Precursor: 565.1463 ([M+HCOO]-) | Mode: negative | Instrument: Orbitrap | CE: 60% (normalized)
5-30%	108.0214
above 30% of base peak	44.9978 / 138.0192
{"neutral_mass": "520.1482", "formula": "C27H24N2O9", "fragments": "138.0192 C6H4NO3-, 108.0214 C6H4O2-, 44.9978 CHO2-", "class": "Organoheterocyclic compounds / Benzodioxoles", "smiles": "O=C(Oc1ccc([N+](=O)[O-])cc1)N1CCC(C(O)(c2ccc3c(c2)OCO3)c2ccc3c(c2)OCO3)CC1"}
